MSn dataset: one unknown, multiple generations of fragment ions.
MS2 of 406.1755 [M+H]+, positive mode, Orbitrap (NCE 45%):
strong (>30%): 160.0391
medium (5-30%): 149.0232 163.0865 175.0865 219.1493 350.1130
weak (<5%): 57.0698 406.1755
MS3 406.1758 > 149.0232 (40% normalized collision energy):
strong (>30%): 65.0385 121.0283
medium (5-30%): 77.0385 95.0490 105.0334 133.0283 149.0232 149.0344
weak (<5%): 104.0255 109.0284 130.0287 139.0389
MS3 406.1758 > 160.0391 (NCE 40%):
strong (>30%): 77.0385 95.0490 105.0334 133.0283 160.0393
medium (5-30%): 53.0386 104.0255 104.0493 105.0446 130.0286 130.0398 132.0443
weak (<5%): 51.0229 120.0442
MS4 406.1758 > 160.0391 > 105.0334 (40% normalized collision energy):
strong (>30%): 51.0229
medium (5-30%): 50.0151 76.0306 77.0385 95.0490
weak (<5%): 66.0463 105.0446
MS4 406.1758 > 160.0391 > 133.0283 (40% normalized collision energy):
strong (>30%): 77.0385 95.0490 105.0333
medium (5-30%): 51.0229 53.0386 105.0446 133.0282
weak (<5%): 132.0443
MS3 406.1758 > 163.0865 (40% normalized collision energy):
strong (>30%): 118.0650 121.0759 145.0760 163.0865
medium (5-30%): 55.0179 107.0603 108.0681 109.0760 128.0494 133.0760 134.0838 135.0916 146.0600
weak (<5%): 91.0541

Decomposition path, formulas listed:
C23H24N3O4+ -(C14H18N2O2)-> C9H6NO2+ -(C2HNO)-> C7H5O+
C23H24N3O4+ -(C14H18N2O2)-> C9H6NO2+ -(CHN)-> C8H5O2+
C23H24N3O4+ -(C14H13NO3)-> C9H11N2O+
Give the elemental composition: C23H23N3O4
SMILES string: CC(C)CN1C(=O)CCc2cc(NC(=O)CN3C(=O)c4ccccc4C3=O)ccc21
